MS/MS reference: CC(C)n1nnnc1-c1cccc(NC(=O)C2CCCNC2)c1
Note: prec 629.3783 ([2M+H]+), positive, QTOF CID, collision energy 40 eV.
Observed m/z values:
mz,intensity,formula
84.081,7,C5H10N+
112.076,13,C6H10NO+
176.119,17,
204.126,3,C10H14N5+
230.130,4,
245.140,9,
287.188,15,
315.194,100,C16H23N6O+
CCS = 254.8
